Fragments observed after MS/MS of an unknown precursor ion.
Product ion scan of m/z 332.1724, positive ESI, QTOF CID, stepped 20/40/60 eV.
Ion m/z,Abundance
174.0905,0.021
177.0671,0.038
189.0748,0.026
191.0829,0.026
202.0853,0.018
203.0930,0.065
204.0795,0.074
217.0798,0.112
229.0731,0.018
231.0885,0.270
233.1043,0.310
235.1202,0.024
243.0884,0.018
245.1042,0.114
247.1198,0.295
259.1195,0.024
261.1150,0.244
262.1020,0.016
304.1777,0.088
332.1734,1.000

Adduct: [M+H]+
Neutral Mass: 331.1644
Precursor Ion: C16H22N5O3+
Fragments: 304.1777 C15H22N5O2+, 247.1198 C12H15N4O2+, 245.1042 C12H13N4O2+, 233.1043 C11H13N4O2+, 231.0885 C11H11N4O2+
Neutral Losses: CO (carbon monoxide) to 304.1777
Formula: C16H21N5O3
Rdbe: 9
Groups: lactam; methoxy; aniline nitrogen; benzene ring; piperazine; pyrimidine
Smiles: C1CN(c2nc(N)c3cc(OC)c(OC)cc3n2)CC(=O)N1CC
